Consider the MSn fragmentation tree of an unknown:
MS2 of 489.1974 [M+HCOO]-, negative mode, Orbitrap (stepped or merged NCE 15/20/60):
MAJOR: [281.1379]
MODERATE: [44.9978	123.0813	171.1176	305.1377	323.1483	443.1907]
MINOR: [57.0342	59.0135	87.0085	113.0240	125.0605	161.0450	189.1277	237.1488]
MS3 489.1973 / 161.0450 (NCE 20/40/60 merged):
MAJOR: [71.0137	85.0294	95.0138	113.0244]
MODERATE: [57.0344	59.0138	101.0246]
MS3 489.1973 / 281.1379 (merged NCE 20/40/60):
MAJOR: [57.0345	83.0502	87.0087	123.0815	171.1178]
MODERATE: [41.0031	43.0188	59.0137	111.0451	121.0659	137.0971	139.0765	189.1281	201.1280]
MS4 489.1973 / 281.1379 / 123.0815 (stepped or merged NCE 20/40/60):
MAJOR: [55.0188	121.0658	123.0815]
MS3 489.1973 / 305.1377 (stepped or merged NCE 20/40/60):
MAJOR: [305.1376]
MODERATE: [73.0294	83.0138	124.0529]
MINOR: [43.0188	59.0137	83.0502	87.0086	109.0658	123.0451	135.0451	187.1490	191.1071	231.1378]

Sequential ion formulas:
C22H33O12-, minus C16H24O7 gives C6H9O5-
C22H33O12-, minus C7H12O7 gives C15H21O5-, minus C7H10O4 gives C8H11O-
C22H33O12-, minus C5H12O7 gives C17H21O5-
Deduce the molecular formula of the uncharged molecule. C21H32O10. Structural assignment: CC(C=CC1(O)C2(C)COC1(C)CC(O)C2)=CC(=O)OC1OC(CO)C(O)C(O)C1O.
